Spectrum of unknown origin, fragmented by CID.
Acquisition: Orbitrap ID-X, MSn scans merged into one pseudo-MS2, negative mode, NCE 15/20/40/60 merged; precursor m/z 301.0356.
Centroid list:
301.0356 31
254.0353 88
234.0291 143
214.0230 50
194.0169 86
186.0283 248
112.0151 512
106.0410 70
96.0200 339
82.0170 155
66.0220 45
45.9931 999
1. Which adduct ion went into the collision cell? [M-H]-
2. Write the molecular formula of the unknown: C8H7F5N4O3
3. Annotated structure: O=C(Cn1ccnc1[N+](=O)[O-])NCC(F)(F)C(F)(F)F
4. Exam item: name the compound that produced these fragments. EF-5
